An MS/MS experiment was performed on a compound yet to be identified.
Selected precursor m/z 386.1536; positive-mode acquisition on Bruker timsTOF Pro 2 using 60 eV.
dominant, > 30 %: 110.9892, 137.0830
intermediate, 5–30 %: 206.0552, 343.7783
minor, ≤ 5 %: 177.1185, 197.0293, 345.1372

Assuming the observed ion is [M+H]+, M is 386.1536 - 1.0073 = 385.1463 Da.
Accurate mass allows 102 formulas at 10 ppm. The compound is C20H23N3O3S (+0.8 ppm, 11 rings plus double bonds).
Formulas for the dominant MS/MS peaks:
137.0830 C8H11NO+, loss of C12H13N2O2S
110.9892 C5H3OS+, loss of C15H21N3O2
Likely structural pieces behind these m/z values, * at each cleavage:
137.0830 *C1CCN(C(=O)C(*)C)CC1
110.9892 *C(=O)c1cccs1
The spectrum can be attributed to N-phenyl-1-{2-[(thiophen-2-yl)formamido]propanoyl}piperidine-4-carboxamide, C20H23N3O3S, CC(NC(=O)c1cccs1)C(=O)N1CCC(C(=O)Nc2ccccc2)CC1.
